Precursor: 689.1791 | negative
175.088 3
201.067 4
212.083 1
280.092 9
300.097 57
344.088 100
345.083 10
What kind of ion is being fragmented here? [2M-H]-. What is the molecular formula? C14H14F3N3O4. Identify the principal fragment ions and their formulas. 201.067 C11H9N2O2-. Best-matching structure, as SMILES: O=C(O)c1ccc(C(=O)N2CCCC2C(=O)NCC(F)(F)F)nc1. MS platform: Bruker timsTOF Pro 2. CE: 20/40/60 eV combined. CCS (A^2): 245.3.
